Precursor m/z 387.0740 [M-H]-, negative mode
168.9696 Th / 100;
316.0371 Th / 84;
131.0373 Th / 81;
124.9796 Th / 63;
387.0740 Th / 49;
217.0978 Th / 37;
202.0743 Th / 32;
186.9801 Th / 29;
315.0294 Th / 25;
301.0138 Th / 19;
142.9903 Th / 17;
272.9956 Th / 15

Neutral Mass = 388.0826
Formula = C19H17ClN2O5
Rdbe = 12
Smiles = CCNC(=O)c1noc(-c2cc(Cl)c(O)cc2O)c1-c1ccc(OC)cc1
Instrument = Orbitrap ID-X
Collision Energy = NCE 20/30/60 merged
